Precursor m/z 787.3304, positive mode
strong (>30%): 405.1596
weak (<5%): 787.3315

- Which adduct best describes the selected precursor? [2M+Na]+
- Which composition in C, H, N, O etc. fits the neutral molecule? C19H24F2N2O4
- Instrument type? Bruker timsTOF Pro 2
- Which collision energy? 20 eV
- CCS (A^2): 253.9
